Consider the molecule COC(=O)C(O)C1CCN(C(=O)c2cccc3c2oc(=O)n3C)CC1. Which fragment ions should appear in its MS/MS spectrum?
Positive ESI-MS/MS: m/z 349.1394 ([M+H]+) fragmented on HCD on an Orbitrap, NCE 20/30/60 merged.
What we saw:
{176.0342/1.00 138.0546/0.22 120.0440/0.19 349.1392/0.18 289.1185/0.14 166.0496/0.11 65.0383/0.05 156.1018/0.02 92.0491/0.02}
